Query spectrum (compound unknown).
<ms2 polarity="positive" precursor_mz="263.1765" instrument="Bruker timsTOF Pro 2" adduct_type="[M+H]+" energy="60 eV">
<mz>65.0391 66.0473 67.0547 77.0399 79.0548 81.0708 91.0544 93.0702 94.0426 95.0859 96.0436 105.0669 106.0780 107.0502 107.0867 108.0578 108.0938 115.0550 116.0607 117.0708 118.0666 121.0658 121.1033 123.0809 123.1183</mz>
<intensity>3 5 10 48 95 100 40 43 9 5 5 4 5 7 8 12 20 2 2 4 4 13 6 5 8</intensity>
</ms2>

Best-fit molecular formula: C15H22N2O2
Compound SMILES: C1(C)(C)C(C=C(C)C)C1C(=O)NCc1cc(C)on1
